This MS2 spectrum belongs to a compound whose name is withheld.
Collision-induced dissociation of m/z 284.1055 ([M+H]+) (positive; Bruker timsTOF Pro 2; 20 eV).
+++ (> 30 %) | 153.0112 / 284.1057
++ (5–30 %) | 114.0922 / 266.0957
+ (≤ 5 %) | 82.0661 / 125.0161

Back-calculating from [M+H]+, 284.1055 - 1.0073 yields a neutral mass of 283.0982 Da.
Elemental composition C14H18ClNO3 (+2.5 ppm, RDBE 6), picked from 31 formulas within 10 ppm.
What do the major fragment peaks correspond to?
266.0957 C14H17ClNO2+, loss of water (H2O)
153.0112 C8H6ClO+, loss of C6H13NO2
114.0922 C6H12NO+, loss of C8H7ClO2
82.0661 C5H8N+, loss of C9H11ClO3
Fragment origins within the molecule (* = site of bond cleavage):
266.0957 *CC1CC(OC)CN1C(=O)c1cccc(Cl)c1C
153.0112 *C(=O)c1cccc(Cl)c1C
114.0922 *CC1CC(OC)CN1*
Identified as COC1CC(CO)N(C(=O)c2cccc(Cl)c2C)C1 (molecular formula C14H18ClNO3).
